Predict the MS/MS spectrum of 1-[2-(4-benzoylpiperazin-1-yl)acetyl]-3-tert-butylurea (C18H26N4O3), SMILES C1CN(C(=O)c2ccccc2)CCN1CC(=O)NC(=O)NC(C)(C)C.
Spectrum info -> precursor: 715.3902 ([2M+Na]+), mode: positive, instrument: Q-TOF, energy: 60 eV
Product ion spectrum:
over 30%: 203.1181 [C12H15N2O+] 225.1000 [C12H14N2NaO+] 270.1216 [C13H17N3NaO2+] 296.1009 [C14H15N3NaO3+]
5 to 30%: 369.1893 [C18H26N4NaO3+]
Collision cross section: 263.9
